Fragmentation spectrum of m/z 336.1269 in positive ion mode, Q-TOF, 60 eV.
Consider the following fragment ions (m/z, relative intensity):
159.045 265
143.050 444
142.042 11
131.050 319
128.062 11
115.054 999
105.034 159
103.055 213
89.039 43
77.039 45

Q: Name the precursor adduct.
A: [M+H]+
Q: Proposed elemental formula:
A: C17H21NO4S
Q: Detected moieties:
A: sulfonamide, benzene ring, morpholine
Q: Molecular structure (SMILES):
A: O1CCN(S(=O)(=O)c2ccc(OCCC)c3ccccc23)CC1
